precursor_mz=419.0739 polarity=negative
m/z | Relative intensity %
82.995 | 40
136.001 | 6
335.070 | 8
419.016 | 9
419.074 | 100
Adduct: [M-H]-
Formula: C19H20N2O5S2
Smiles: C1COc2ccc(S(=O)(=O)N3CC4CC3CC4NC(=O)c3cccs3)cc2O1
Instrument: Orbitrap ID-X
Collision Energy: 20% (normalized)
